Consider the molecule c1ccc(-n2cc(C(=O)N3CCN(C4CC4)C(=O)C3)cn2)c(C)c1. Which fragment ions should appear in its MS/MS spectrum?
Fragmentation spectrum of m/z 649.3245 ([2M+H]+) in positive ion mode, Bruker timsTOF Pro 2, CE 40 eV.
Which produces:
|| peak_mz || rel_int ||
|| 112.0986 || 0.06 ||
|| 162.1278 || 0.03 ||
|| 185.0713 || 0.56 ||
|| 297.1700 || 0.39 ||
|| 325.1663 || 1.00 ||
